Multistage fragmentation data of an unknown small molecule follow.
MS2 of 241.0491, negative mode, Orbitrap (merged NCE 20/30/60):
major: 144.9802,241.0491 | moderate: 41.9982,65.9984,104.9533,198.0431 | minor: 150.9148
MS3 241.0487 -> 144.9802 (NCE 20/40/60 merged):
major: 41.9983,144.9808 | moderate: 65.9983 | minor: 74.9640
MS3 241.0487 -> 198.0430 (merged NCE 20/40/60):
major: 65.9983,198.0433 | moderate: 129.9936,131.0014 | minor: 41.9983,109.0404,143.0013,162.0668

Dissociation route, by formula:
C9H10ClN4O2- -(C5H8N2)-> C4H2ClN2O2-
C9H10ClN4O2- -(CHNO)-> C8H9ClN3O-
{"adduct": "[M-H]-", "formula": "C9H11ClN4O2", "smiles": "N=C1CCCN1Cc1nc(O)nc(O)c1Cl", "name": "Tipiracil"}
